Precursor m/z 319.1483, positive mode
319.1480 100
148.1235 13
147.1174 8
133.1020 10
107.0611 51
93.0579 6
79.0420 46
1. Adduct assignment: [M+H]+
2. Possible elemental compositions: C11H21F3N2O5 (+2.4 ppm), C17H22N2O2S (+2.6 ppm), C14H21ClF2N4 (-4.0 ppm), C10H25ClFN4O2P (+7.1 ppm); 46 CHNOPSFCl formulas within 10 ppm
3. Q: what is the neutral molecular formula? C17H22N2O2S
4. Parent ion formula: C17H23N2O2S+
5. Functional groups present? sulfonamide; benzene ring; pyridine
6. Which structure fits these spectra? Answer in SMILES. Cc1c(C)c(C)c(S(=O)(=O)NCc2cccnc2)c(C)c1C
7. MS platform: Bruker timsTOF Pro 2
8. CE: 20/40/60 eV combined
9. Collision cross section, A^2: 180.7
